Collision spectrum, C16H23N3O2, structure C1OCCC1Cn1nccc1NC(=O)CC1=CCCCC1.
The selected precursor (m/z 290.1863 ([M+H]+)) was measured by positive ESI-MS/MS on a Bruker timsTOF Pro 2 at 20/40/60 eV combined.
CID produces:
Small peaks: 84.0556 [C3H6N3+] | Mid-size peaks: 95.0856 [C7H11+],96.0558 [C4H6N3+],110.0353 [C4H4N3O+],122.0353 [C5H4N3O+],168.1139 [C8H14N3O+] | Big peaks: 194.0932 [C9H12N3O2+],290.1869 [C16H24N3O2+]
Collision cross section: 170.7
